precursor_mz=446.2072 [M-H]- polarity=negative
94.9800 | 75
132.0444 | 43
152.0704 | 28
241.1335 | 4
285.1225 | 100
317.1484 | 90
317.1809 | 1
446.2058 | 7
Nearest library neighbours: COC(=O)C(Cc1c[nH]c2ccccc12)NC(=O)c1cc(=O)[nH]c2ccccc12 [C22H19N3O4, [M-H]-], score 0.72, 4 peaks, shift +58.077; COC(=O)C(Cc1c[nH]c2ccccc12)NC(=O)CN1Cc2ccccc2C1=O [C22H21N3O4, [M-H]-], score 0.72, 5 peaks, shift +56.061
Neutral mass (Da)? 447.2158
What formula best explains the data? C26H29N3O4
Main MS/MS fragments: 317.1484 C17H21N2O4-; 285.1225 C16H17N2O3-; 132.0444 C8H6NO-
Chemotaxonomic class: Organic acids and derivatives > Carboxylic acids and derivatives
Structural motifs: ester; amide; lactam; methoxy; benzene ring; indole
Suggested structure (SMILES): COC(=O)C(Cc1c[nH]c2ccccc12)NC(=O)C(CC(C)C)N1Cc2ccccc2C1=O
Library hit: EiM08-03966
MS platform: Orbitrap ID-X
Which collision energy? 20% (normalized)
